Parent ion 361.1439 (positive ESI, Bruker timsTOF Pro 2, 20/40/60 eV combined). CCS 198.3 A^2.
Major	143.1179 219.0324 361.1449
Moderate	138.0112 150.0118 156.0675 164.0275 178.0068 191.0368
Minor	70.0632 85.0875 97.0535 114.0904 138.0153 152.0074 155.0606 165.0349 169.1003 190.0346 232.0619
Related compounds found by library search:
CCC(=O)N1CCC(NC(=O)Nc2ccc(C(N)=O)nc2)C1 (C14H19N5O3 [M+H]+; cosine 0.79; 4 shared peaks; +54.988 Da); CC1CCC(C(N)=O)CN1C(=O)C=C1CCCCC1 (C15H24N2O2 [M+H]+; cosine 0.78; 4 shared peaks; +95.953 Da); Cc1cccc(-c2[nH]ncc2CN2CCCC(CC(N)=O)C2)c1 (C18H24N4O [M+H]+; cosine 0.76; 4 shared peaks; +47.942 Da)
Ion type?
[M+H]+
Candidate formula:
C18H21ClN4O2
Key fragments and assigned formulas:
219.0324 C11H8ClN2O+, 191.0368 C10H8ClN2+, 143.1179 C7H15N2O+
Informative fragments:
70.0632 = pyrrolinium (proline/pyrrolidine immonium)
What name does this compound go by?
4-[(4aS,7aR)-4-methyl-octahydropyrrolo[3,4-b][1,4]oxazine-6-carbonyl]-2-(3-chlorophenyl)-5-methyl-1H-imidazole
Structure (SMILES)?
C1COC2CN(C(=O)c3nc(-c4cccc(Cl)c4)[nH]c3C)CC2N1C
